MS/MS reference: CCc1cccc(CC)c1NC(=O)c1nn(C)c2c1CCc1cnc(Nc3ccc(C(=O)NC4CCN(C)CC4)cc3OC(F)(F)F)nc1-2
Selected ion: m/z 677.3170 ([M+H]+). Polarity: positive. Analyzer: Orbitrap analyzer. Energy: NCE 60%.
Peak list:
Medium [5-30%]: [497.2095 55.0539 477.2026 272.0927 293.0835 350.1044 274.1087 120.0803 330.0984 416.0968 280.0756 134.0959 245.0819]
Large [30-100%]: [148.1115 98.0959 449.2081 96.0802 70.0647 302.1034 320.0939]
